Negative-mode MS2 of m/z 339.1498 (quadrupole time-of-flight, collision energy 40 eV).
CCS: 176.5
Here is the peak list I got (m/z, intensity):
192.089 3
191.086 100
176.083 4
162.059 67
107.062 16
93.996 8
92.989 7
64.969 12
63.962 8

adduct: [M-H]-
formula: C15H24N4O3S
rdbe: 6
smiles: C(C(=O)Nc1cccc(C)n1)N(C)S(=O)(=O)N1CCCC(C)C1
name: 2-{methyl[(3-methylpiperidin-1-yl)sulfonyl]amino}-N-(6-methylpyridin-2-yl)acetamide
